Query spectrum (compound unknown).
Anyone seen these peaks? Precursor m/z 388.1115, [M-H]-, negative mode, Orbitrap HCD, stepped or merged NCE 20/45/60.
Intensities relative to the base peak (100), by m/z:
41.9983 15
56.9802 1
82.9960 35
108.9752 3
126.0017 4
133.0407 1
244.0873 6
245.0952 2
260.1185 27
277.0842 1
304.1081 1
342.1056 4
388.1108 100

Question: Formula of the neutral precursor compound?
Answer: C22H19N3O2S
Question: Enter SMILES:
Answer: CC(C)c1ccc(NC(=O)c2cccs2)c(-c2nc3ccccc3[nH]c2=O)c1
